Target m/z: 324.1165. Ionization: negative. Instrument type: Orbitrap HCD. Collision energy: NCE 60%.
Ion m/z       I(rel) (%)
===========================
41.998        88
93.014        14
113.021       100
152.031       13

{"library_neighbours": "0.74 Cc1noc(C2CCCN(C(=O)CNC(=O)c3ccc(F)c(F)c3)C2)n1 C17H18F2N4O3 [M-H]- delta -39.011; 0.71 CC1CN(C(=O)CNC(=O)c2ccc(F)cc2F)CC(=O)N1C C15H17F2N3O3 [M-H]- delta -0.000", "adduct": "[M-H]-", "formula": "C15H17F2N3O3", "fragments": "152.031 C8H4F2N-, 113.021 C6H3F2-, 93.014 C6H2F-, 41.998 CNO-", "diagnostic_ions": "41.998 = cyanate", "groups": "amide; lactam; benzene ring; aryl fluoride", "smiles": "Fc1cc(C(=O)NCC(=O)NC2CCCCNC2=O)ccc1F"}
